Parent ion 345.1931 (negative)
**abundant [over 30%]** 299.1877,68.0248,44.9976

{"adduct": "[M+HCOO]-", "candidate_formulas": "C17H24N4O (-0.4 ppm), C17H32S2 (+1.2 ppm), C12H24F4N4 (+4.0 ppm), C16H28O5 (+4.1 ppm), C14H25FN4O2 (-4.2 ppm); 7 CHNOPSFCl formulas within 5 ppm", "formula": "C17H24N4O", "smiles": "CCCc1ccc(C(=O)NC(Cn2ccnn2)C(C)C)cc1", "instrument": "Orbitrap ID-X", "collision_energy": "20% (normalized)"}
